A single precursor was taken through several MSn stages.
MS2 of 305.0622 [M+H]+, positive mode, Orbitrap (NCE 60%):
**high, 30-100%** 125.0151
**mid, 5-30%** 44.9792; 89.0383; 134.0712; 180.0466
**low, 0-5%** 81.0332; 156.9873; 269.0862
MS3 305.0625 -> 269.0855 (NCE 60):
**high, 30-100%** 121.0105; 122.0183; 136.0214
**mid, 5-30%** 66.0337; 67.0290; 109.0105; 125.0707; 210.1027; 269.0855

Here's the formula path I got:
C14H14ClN4S+ -(ClH)-> C14H13N4S+
Which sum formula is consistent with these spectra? C14H13ClN4S. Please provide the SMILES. c1cccc(CSc2nnc3nc(C)cc(C)n23)c1Cl.
